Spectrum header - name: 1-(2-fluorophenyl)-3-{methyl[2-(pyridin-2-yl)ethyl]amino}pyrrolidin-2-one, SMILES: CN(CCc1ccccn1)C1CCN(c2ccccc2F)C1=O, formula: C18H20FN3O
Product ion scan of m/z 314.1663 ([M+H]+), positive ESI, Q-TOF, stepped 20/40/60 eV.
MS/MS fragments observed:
above 30% of base peak: 221.109 [C12H14FN2O+] 314.167 [C18H21FN3O+] | 5-30%: 70.065 [C4H8N+] 72.081 [C4H10N+] 122.040 [C7H5FN+] 193.114 [C11H14FN2+]
